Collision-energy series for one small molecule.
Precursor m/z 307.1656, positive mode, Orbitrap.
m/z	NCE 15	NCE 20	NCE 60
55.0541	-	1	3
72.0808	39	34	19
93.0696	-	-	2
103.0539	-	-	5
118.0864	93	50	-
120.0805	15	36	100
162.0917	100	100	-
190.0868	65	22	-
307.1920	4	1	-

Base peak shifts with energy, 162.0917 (C10H12NO+) first, then 120.0805 (C8H10N+) at the top of the ramp.
ADDUCT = [M+H]+
FRAGMENTS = 190.0868 C11H12NO2+; 162.0917 C10H12NO+; 120.0805 C8H10N+; 118.0864 C5H12NO2+; 72.0808 C4H10N+
FORMULA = C16H22N2O4
SMILES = CC(=O)NC(Cc1ccccc1)C(=O)NC(C(=O)O)C(C)C
NAME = acetyl-phenylalanylvaline
